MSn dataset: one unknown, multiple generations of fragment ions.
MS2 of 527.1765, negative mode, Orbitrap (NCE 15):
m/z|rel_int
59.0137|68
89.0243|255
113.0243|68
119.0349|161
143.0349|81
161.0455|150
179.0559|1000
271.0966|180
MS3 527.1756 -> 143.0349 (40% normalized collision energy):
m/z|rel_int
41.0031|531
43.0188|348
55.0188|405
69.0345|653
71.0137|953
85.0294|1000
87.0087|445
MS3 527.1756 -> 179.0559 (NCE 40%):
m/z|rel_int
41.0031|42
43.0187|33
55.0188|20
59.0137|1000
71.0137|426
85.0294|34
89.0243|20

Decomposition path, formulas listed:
C24H31O13- -(C18H24O9)-> C6H7O4-
C24H31O13- -(C18H20O7)-> C6H11O6-
- Note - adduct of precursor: [M+HCOO]-
- Give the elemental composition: C23H30O11
- Write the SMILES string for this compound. COc1cc(C(CO)C(OC2OC(CO)C(O)C(O)C2O)c2ccc(O)c(OC)c2)ccc1O
